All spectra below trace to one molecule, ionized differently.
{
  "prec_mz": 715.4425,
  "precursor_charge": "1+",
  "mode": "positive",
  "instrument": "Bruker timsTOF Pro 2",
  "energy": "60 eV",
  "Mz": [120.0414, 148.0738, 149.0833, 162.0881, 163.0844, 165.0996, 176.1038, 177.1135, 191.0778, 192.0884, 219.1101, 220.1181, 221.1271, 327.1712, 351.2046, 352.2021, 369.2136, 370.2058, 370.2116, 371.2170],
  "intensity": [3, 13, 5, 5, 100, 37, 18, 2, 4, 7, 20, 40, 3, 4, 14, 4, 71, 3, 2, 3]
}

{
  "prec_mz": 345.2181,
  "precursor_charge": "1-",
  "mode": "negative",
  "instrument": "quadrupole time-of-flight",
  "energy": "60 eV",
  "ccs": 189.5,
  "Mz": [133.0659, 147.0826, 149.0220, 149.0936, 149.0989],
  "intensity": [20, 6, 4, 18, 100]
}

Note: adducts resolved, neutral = 346.2266 from 715.4425 as [2M+Na]+; 346.2254 from 345.2181 as [M-H]-.
Formula	C20H30N2O3
Fragments	from the [M-H]- precursor, 149.0989 C10H13O-, 147.0826 C10H11O-, 133.0659 C9H9O-
Smiles	Cc1ccc(C(C)C)c(OC(C)C(=O)N2CCC(C)CC2C(N)=O)c1
